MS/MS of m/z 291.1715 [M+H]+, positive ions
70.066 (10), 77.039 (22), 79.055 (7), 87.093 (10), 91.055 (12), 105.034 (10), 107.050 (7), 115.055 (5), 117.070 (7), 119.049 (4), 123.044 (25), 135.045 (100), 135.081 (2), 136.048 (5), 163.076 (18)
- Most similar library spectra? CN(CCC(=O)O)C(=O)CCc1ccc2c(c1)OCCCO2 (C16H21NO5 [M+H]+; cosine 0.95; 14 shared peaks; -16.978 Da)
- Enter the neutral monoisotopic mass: 290.1630
- Formula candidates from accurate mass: C16H22N2O3 (+4.1 ppm), C14H24F2N2S (+4.8 ppm), C10H23N6O2P (+7.6 ppm), C13H23F5O (-9.2 ppm); 16 CHNOPSFCl formulas within 10 ppm
- Molecular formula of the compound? C16H22N2O3
- RDBE: 7
- SMILES: NC1CCN(C(=O)CCc2ccc3c(c2)OCCCO3)C1
- Instrument: Bruker timsTOF Pro 2
- Energy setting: 60 eV
- Collision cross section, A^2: 164.9
